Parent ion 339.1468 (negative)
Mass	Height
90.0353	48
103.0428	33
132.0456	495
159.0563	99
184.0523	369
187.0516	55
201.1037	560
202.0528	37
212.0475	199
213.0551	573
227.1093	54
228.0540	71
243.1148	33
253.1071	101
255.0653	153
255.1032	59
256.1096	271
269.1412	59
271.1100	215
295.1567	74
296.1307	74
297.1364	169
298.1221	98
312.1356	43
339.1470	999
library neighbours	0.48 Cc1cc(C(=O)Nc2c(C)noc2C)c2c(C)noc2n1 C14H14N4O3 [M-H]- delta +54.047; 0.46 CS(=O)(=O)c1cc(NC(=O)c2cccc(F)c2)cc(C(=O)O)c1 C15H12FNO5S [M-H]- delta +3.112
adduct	[M-H]-
neutral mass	340.1535
candidate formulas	C11H26ClN6O2P (-0.8 ppm), C12H26Cl2N6O (-1.3 ppm), C18H20N4O3 (+1.6 ppm), C15H27ClF2N2S (-3.2 ppm), C12H21N8O2P (+4.6 ppm); 50 CHNOPSFCl formulas within 10 ppm
formula	C18H20N4O3
rdbe	11
smiles	Cc1noc(C)c1NC(=O)c1cc(C2CC2)nc2onc(C(C)C)c12
instrument	Bruker timsTOF Pro 2
collision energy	20/40/60 eV combined
ccs	185.7
